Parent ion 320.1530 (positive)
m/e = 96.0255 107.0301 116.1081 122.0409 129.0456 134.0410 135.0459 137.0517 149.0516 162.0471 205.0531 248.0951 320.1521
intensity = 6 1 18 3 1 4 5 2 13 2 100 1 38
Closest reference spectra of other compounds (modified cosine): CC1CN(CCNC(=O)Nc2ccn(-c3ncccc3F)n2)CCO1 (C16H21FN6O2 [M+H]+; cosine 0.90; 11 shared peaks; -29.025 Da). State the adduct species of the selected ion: [M+H]+. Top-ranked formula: C15H18FN5O2. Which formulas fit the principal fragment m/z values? 205.0531 C9H6FN4O+; 116.1081 C6H14NO+; 96.0255 C5H3FN+. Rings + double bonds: 9. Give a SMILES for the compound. c1(-n2ccc(NC(=O)N3CCOCC3CC)n2)ncccc1F. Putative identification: 3-ethyl-N-[1-(3-fluoropyridin-2-yl)-1H-pyrazol-3-yl]morpholine-4-carboxamide. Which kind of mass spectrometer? Bruker timsTOF Pro 2. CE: stepped 20/40/60 eV.
